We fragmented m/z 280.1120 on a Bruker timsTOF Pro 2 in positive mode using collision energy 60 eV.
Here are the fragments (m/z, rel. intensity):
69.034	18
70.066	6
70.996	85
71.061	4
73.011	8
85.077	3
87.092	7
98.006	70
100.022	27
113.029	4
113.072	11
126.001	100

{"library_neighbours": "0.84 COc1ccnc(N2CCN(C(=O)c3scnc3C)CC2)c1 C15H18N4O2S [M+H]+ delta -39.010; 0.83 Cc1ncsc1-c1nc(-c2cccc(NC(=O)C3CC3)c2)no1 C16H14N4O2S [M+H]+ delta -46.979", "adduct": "[M+H]+", "formula": "C13H17N3O2S", "fragments": "126.001 C5H4NOS+; 113.072 C5H9N2O+; 100.022 C4H6NS+; 98.006 C4H4NS+; 87.092 C4H11N2+; 85.077 C4H9N2+; 70.066 C4H8N+; 69.034 C4H5O+", "rdbe": "7", "smiles": "Cc1ncsc1C(=O)N1CCN(C(=O)C2CC2)CC1", "name": "1-cyclopropanecarbonyl-4-(4-methyl-1,3-thiazole-5-carbonyl)piperazine"}
